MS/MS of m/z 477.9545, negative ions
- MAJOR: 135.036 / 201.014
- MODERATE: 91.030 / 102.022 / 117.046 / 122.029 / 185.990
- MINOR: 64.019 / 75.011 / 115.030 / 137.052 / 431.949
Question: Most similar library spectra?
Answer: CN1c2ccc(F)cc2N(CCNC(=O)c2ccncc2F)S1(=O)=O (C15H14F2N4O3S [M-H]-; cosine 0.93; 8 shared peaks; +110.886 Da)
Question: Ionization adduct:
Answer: [M+HCOO]-
Question: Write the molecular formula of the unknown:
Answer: C14H13BrFN3O3S2
Question: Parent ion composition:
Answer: C15H14BrFN3O5S2-
Question: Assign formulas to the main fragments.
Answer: 431.949 C14H12BrFN3O3S2-; 201.014 C7H6FN2O2S-; 135.036 C7H4FN2-; 117.046 C7H5N2-; 115.030 C7H3N2-
Question: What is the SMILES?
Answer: CN1c2ccc(F)cc2N(CCNC(=O)c2cc(Br)cs2)S1(=O)=O
Question: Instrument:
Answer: Orbitrap ID-X, MSn scans merged into one pseudo-MS2
Question: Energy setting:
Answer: merged NCE 15/20/40/60
